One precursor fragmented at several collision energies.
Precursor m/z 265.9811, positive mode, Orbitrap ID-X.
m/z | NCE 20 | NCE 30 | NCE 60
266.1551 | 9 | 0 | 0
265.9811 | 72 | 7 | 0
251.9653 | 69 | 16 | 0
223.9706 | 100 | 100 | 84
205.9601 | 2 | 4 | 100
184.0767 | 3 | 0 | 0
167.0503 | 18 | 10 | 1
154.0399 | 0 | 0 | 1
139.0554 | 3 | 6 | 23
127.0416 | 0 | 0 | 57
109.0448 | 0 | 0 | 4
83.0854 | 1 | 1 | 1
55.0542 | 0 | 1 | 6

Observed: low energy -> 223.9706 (C9H7BrNO+) base peak; high energy -> 205.9601 (C9H5BrN+) base peak.
Adduct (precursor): [M+H]+. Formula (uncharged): C11H8BrNO2. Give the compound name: Methyl 5-bromoquinoline-2-carboxylate. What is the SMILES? n1c(C(=O)OC)ccc2c(Br)cccc12.
